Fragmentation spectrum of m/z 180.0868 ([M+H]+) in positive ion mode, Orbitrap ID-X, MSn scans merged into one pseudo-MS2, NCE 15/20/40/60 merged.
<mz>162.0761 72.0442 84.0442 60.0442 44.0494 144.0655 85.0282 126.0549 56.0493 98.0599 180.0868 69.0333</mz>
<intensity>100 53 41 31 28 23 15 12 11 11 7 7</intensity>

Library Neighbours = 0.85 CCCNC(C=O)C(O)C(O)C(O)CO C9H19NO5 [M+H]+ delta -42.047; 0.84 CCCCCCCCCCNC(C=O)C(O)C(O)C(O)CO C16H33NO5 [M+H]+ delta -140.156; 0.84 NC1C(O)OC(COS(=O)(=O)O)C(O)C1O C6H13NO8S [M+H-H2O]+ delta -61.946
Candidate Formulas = C6H13NO5 (+0.8 ppm), C7H17NS2 (-4.0 ppm)
Formula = C6H13NO5
Precursor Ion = C6H14NO5+
Fragments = 162.0761 C6H12NO4+, 84.0442 C4H6NO+, 72.0442 C3H6NO+, 60.0442 C2H6NO+, 44.0494 C2H6N+
Groups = aldehyde; alcohol; primary amine
Name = (2R,3R,4S,5R)-2-amino-3,4,5,6-tetrahydroxyhexanal
Smiles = C(N)(C=O)C(O)C(O)C(O)CO
